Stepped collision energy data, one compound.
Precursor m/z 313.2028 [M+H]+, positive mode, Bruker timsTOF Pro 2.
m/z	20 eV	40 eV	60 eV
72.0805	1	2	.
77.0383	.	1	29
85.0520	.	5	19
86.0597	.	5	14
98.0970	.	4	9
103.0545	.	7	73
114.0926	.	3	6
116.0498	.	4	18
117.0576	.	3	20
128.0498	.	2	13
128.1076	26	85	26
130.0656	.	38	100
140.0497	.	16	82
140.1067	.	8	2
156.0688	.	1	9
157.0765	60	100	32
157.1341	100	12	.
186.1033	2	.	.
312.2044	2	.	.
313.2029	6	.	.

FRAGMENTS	157.1341 C8H17N2O+, 157.0765 C10H9N2+, 140.0497 C10H6N+, 128.1076 C7H14NO+, 128.0498 C9H6N+, 86.0597 C4H8NO+, 77.0383 C6H5+
FORMULA	C18H24N4O
SMILES	N(Cc1c[nH]nc1-c1ccccc1)CC1CN(C2CC2)CCO1
